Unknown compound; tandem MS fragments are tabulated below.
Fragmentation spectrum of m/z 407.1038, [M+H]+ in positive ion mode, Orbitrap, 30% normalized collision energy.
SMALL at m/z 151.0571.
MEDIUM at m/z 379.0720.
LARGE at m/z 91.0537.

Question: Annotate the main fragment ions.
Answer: 379.0720 C18H14F3N2O2S+; 91.0537 C7H7+
Question: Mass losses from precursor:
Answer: C2H4 (ethylene) to 379.0720
Question: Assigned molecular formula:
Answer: C20H17F3N2O2S
Question: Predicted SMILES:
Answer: c1ccc(OCc2ccccc2)cc1-c1cc(C(F)(F)F)nc([S+]([O-])CC)n1
Question: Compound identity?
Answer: BETP
